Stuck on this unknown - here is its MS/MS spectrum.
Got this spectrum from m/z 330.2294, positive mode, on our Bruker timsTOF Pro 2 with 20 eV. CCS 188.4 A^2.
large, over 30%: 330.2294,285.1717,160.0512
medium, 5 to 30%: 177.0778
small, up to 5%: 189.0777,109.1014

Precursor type [M+H]+; M(neutral) = 330.2294 - 1.0073 = 329.2221 Da.
11 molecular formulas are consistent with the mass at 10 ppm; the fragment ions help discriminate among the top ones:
C10H29ClFN9 +0.8 ppm, 91%
C18H27N5O +1.7 ppm, 100%
C18H35NS2 +3.1 ppm, 77%
C17H31NO5 +5.8 ppm, 66%
Fragment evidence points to C18H27N5O; deviation +1.7 ppm, 8 rings plus double bonds.
With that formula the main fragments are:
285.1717 C16H21N4O+, loss of dimethylamine or ethylamine (C2H7N)
189.0777 C9H9N4O+, loss of C9H19N
177.0778 C8H9N4O+, loss of C10H19N
160.0512 C8H6N3O+, loss of C10H22N2
Annotation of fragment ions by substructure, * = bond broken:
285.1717 *C(CNC(=O)c1cnc2c(c1)ncn2C)C1CCCCC1
189.0777 *CNC(=O)c1cnc2c(c1)ncn2C
177.0778 *NC(=O)c1cnc2c(c1)ncn2C
160.0512 *C(=O)c1cnc2c(c1)ncn2C
This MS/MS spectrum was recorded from CN(C)C(CNC(=O)c1cnc2c(c1)ncn2C)C1CCCCC1, which has the formula C18H27N5O.
